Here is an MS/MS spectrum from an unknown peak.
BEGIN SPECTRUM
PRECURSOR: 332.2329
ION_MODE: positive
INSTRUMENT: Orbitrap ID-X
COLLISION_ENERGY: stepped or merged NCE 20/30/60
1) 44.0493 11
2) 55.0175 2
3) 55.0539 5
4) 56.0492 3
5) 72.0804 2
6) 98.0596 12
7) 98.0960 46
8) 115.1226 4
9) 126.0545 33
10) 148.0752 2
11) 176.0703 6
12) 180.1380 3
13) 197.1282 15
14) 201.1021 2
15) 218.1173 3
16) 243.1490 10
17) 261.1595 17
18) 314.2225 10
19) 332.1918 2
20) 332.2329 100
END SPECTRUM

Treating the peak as [M+H]+ leaves a neutral of 332.2329 - 1.0073 = 331.2256 Da.
Tolerance 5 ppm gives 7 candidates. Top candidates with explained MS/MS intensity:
C19H29N3O2 -1.1 ppm, 100%
C12H26FN9O +3.6 ppm, 53%
C16H30FN3O3 -4.5 ppm, 73%
Record: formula C19H29N3O2; mass accuracy -1.1 ppm; RDBE 7; chosen by fragment support.
Key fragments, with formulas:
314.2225 C19H28N3O+, loss of water (H2O)
261.1595 C15H21N2O2+, loss of pyrrolidine (C4H9N)
243.1490 C15H19N2O+, loss of C4H11NO
197.1282 C10H17N2O2+, loss of C9H13N
176.0703 C10H10NO2+, loss of C9H20N2
126.0545 C6H8NO2+, loss of C13H22N2
98.0960 C6H12N+, loss of C13H18N2O2
98.0596 C5H8NO+, loss of C14H22N2O
44.0493 C2H6N+, loss of C17H24N2O2
Structure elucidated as C1CCN(CCNC(=O)CCC(=O)Nc2ccc(C(C)C)cc2)C1; its formula is C19H29N3O2.
